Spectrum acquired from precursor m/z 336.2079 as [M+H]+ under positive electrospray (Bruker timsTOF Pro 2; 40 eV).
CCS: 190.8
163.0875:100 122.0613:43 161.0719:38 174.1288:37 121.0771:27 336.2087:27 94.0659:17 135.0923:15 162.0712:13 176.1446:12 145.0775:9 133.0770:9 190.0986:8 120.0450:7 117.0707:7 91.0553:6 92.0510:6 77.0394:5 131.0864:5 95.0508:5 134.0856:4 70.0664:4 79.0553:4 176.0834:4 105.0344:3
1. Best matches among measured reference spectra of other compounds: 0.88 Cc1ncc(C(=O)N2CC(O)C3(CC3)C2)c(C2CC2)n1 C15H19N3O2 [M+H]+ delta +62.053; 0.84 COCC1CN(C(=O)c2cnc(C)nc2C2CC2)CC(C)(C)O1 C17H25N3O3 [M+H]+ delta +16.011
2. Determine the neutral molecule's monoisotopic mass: 335.1998
3. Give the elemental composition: C21H25N3O
4. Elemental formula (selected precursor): C21H26N3O+
5. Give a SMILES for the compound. Cc1ncc(C(=O)N2CCC(c3ccccc3)CC2C)c(C2CC2)n1
